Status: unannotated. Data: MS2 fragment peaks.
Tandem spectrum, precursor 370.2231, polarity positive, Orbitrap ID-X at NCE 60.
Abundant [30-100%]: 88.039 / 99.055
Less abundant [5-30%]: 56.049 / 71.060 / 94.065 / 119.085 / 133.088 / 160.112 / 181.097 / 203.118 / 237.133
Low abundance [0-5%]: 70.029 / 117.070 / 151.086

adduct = [M+H]+
formula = C20H27N5O2
smiles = c1cccc2c1CCN(CCNC(=O)N1CCCC(c3nc(C)no3)C1)C2
